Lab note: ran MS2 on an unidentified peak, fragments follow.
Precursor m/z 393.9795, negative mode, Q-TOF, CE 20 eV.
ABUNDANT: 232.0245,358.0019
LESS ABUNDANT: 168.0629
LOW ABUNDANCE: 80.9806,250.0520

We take [M+Cl]-, so the intact neutral weighs 393.9795 - 34.9694 = 359.0101 Da.
formula_candidates=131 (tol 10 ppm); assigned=C14H11F2NO4S2; error=+1.0 ppm; rdbe=9
MS2 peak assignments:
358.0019 C14H10F2NO4S2-, loss of hydrogen chloride (ClH)
232.0245 C9H8F2NO2S-, loss of C5H3ClO2S
168.0629 C9H8F2N-, loss of C5H3ClO4S2
80.9806 C4HS-, loss of C10H10ClF2NO4S
For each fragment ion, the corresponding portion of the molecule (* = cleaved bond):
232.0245 *S(=O)(=O)N1CCCc2c(F)cc(F)cc21
168.0629 *N1CCCc2c(F)cc(F)cc21
80.9806 *c1csc(*)c1
So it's O=C(O)c1csc(S(=O)(=O)N2CCCc3c(F)cc(F)cc32)c1, which fits C14H11F2NO4S2.
